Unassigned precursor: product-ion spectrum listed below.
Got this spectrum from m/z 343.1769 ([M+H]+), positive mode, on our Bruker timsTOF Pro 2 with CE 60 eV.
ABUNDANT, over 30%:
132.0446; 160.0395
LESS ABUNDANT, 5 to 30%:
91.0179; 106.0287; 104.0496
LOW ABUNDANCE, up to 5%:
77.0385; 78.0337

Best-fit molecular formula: C18H22N4O3. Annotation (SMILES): Cc1nc2c(C(=O)N3CCC(N4CCCNC4=O)CC3)cccc2o1. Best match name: 1-[1-(2-methyl-1,3-benzoxazole-4-carbonyl)piperidin-4-yl]-1,3-diazinan-2-one.
